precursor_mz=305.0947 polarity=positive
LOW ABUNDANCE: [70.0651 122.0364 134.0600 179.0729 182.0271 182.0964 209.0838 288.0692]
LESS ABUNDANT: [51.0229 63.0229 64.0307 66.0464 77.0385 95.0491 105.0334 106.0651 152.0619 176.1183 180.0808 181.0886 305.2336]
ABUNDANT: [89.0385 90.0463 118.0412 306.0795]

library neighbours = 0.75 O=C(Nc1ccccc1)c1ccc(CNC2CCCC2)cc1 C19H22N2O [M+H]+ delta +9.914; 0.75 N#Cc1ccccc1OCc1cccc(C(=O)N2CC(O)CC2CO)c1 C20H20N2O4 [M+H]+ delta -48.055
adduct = [M+H]+
neutral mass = 304.0882
candidate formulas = C8H19ClFN4O3P (+2.3 ppm), C15H16N2O3S (-2.4 ppm), C15H19ClF2S (+3.3 ppm); 30 CHNOPSFCl formulas within 5 ppm
formula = C15H16N2O3S
groups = amide; sulfone; aniline nitrogen; benzene ring
smiles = CS(=O)(=O)c1ccc(NCc2ccc(C(N)=O)cc2)cc1
instrument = Orbitrap ID-X, MSn scans merged into one pseudo-MS2
collision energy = NCE 20/40/45/60 merged
